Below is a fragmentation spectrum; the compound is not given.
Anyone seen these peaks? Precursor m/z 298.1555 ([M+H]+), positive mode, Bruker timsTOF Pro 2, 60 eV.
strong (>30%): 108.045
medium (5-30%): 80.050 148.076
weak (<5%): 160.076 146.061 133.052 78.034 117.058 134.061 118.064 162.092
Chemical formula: C17H19N3O2. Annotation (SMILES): Cc1c[nH]cc1C(=O)N1CC2CC(C1)c1cccc(=O)n1C2.
